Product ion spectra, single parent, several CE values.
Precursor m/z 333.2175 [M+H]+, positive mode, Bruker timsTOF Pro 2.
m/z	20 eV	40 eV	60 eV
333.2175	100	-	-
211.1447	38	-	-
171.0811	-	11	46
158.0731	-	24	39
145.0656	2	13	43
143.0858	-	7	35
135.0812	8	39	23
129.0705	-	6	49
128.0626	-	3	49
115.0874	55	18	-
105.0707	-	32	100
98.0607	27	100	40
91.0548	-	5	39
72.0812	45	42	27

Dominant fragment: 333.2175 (C19H29N2O3+) at low energy, 105.0707 (C8H9+) at high energy.
FRAGMENTS: 211.1447 C11H19N2O2+; 171.0811 C12H11O+; 158.0731 C11H10O+; 145.0656 C10H9O+; 143.0858 C11H11+; 135.0812 C9H11O+; 129.0705 C10H9+; 128.0626 C10H8+
FORMULA: C19H28N2O3
SMILES: C=CCN(C)C(=O)NCC1(c2cc(C)ccc2OC)CCOCC1
